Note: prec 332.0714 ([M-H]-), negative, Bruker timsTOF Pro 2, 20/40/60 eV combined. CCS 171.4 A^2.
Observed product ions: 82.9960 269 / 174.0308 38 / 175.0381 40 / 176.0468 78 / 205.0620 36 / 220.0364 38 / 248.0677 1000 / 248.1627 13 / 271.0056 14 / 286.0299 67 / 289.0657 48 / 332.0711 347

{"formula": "C15H15N3O4S", "smiles": "CCOC(=O)C1=C(C)Nc2[nH]c(=O)[nH]c(=O)c2C1c1cccs1"}
